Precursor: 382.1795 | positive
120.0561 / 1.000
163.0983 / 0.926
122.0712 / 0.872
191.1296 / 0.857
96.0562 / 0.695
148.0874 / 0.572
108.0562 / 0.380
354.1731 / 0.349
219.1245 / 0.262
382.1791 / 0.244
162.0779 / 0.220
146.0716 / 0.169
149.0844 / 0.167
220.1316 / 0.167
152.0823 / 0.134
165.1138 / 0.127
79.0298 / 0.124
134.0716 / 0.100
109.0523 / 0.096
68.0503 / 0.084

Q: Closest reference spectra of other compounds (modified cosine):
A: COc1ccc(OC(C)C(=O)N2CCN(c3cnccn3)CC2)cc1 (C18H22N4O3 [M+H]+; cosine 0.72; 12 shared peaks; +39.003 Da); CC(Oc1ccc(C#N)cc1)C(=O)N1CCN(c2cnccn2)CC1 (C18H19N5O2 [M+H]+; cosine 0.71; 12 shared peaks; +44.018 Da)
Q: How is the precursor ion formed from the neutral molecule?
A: [M+H]+
Q: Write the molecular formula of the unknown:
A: C19H20FN7O
Q: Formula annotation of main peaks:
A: 219.1245 C11H15N4O+; 191.1296 C10H15N4+; 163.0983 C8H11N4+; 148.0874 C8H10N3+; 146.0716 C8H8N3+; 122.0712 C6H8N3+; 120.0561 C6H6N3+; 108.0562 C5H6N3+
Q: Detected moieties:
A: amide, benzene ring, piperazine, pyrimidine, aryl fluoride
Q: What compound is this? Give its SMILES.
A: CC(C(=O)N1CCN(c2ncccn2)CC1)n1cc(-c2ccccc2F)nn1
Q: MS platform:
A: Bruker timsTOF Pro 2
Q: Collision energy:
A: stepped 20/40/60 eV
Q: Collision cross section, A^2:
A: 186.8
